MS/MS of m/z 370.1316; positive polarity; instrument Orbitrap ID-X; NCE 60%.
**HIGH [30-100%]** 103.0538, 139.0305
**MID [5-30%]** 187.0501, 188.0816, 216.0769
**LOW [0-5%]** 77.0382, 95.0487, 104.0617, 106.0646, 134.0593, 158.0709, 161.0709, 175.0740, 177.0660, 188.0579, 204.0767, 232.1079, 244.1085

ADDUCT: [M+H]+
NEUTRAL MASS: 369.1244
PRECURSOR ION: C20H21ClN3O2+
FRAGMENTS: 216.0769 C11H10N3O2+, 188.0816 C10H10N3O+, 187.0501 C10H7N2O2+, 139.0305 C8H8Cl+, 103.0538 C8H7+
DIAGNOSTIC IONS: 77.0382 = phenyl
FORMULA: C20H20ClN3O2
RDBE: 12
GROUPS: benzene ring; aryl chloride
SMILES: CCOc1ccccc1-n1ccnc(NCCc2ccc(Cl)cc2)c1=O
NAME: 3-{[2-(4-chlorophenyl)ethyl]amino}-1-(2-ethoxyphenyl)-1,2-dihydropyrazin-2-one
